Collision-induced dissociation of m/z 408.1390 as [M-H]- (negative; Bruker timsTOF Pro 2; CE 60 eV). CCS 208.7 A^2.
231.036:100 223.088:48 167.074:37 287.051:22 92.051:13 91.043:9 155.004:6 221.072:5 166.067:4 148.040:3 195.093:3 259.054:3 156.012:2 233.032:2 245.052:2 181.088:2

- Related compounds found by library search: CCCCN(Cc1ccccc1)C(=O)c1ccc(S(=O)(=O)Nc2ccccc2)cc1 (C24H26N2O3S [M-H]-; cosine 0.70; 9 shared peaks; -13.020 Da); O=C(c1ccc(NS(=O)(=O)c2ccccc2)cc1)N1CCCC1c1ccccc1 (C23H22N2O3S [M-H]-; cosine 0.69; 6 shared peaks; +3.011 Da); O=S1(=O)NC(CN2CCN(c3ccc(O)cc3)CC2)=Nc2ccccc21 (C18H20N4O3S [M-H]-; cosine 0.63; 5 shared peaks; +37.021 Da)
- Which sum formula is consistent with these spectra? C22H23N3O3S
- Main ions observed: 231.036 C12H9NO2S-; 155.004 C6H5NO2S-; 92.051 C6H6N-; 91.043 C6H5N-
- Calculate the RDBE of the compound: 13
- Output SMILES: CC(C)(CNC(=O)c1ccc(S(=O)(=O)Nc2ccccc2)cc1)c1ccncc1
